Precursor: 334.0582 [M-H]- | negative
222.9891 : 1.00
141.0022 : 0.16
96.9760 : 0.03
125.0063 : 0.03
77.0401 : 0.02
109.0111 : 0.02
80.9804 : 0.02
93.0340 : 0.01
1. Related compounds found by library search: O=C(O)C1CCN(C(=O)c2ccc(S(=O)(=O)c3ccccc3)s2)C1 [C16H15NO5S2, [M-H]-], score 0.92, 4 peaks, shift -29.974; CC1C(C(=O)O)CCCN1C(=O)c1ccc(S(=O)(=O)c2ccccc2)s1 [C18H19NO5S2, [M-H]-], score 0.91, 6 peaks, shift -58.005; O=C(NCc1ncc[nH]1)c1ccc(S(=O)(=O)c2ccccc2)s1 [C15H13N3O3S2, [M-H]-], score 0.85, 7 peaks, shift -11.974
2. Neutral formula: C16H17NO3S2
3. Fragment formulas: 222.9891 C10H7O2S2-; 141.0022 C6H5O2S-
4. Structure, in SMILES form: c1(S(=O)(=O)c2ccccc2)ccc(C(=O)NC2CCCC2)s1
5. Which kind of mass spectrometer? Bruker timsTOF Pro 2
6. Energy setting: 20/40/60 eV combined
7. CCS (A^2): 193.1
